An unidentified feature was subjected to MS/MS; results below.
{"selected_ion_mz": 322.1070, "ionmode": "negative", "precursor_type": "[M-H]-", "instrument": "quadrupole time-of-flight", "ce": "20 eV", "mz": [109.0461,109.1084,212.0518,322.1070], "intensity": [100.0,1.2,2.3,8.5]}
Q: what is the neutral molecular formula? C17H16F3NO2. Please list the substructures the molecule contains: amide; benzene ring; aryl fluoride. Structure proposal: FC(F)Oc1cccc(C(C)NC(=O)Cc2cccc(F)c2)c1. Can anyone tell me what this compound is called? N-{1-[3-(difluoromethoxy)phenyl]ethyl}-2-(3-fluorophenyl)acetamide.
